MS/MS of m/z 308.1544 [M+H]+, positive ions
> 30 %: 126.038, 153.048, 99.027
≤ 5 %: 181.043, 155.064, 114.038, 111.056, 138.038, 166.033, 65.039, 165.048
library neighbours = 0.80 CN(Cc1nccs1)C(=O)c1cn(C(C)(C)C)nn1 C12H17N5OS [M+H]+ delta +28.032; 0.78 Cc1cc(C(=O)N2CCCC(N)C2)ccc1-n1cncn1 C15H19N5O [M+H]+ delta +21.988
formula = C14H21N5OS
smiles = CCc1cnc(CN(C)C(=O)c2cn(C(C)(C)C)nn2)s1
instrument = Bruker timsTOF Pro 2
collision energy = 40 eV
ccs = 177.7
